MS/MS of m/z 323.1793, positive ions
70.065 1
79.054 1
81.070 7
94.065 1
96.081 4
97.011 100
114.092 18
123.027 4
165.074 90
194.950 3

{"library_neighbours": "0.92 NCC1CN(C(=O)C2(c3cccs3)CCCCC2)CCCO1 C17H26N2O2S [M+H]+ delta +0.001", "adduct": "[M+H]+", "candidate_formulas": "C17H26N2O2S (+1.6 ppm), C15H28FO4P (+3.4 ppm), C18H27O3P (+7.0 ppm); 29 CHNOPSFCl formulas within 10 ppm", "formula": "C17H26N2O2S", "fragments": "165.074 C10H13S+; 114.092 C6H12NO+; 97.011 C5H5S+", "groups": "amide, secondary amine, thiophene", "smiles": "O=C(NCC1CNCCCO1)C1(c2cccs2)CCCCC1", "instrument": "Bruker timsTOF Pro 2", "collision_energy": "40 eV", "ccs": "175.1"}
